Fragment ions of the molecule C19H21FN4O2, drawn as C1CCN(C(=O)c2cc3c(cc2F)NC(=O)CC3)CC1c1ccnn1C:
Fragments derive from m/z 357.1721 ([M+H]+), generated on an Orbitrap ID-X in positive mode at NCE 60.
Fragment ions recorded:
strong (>30%): 192.0452 [C10H7FNO2+]
medium (5-30%): 136.0554 [C8H7FN+] 164.0503 [C9H7FNO+]
weak (<5%): 150.0346 [C8H5FNO+]
